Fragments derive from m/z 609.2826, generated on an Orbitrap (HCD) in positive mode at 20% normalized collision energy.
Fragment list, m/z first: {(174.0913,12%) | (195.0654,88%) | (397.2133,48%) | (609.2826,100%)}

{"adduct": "[M+H]+", "formula": "C33H40N2O9", "rdbe": "15", "smiles": "COC(=O)C1C2CC3c4[nH]c5cc(OC)ccc5c4CCN3CC2CC(OC(=O)c2cc(OC)c(OC)c(OC)c2)C1OC", "name": "reserpine"}
